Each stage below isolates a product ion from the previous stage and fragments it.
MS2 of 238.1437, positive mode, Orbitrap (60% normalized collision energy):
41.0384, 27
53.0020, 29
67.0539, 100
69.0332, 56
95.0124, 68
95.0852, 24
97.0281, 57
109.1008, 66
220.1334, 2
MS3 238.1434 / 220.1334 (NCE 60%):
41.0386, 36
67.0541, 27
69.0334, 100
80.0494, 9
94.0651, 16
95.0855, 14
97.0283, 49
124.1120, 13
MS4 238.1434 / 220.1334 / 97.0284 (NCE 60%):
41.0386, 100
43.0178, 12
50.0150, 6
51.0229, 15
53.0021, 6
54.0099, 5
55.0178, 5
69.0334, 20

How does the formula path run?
C13H20NO3+, minus H2O gives C13H18NO2+, minus C8H13N gives C5H5O2+
1. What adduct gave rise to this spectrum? [M+H]+
2. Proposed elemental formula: C13H19NO3
3. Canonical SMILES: O=C(O)C1(C(=O)N2CC3CCCCC3C2)CC1
